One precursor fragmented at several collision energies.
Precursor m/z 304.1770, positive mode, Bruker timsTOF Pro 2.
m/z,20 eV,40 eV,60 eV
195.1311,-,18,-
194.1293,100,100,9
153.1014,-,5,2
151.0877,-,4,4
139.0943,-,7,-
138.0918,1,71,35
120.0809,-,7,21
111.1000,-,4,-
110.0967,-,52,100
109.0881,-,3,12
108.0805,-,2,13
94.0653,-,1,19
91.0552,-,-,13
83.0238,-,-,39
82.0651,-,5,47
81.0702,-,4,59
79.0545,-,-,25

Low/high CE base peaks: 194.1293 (C10H16N3O+) / 110.0967 (C7H12N+).
1. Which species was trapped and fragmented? [M+H]+
2. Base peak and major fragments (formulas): 194.1293 C10H16N3O+; 138.0918 C8H12NO+; 110.0967 C7H12N+; 109.0881 C7H11N+; 108.0805 C7H10N+; 91.0552 C7H7+; 83.0238 C3H3N2O+; 82.0651 C5H8N+
3. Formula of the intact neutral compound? C15H21N5O2
4. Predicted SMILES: n1oc(C2CCN(C(C)c3nc(C4CC4)no3)CC2)nc1C
5. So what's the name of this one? 1-[1-(3-cyclopropyl-1,2,4-oxadiazol-5-yl)ethyl]-4-(3-methyl-1,2,4-oxadiazol-5-yl)piperidine
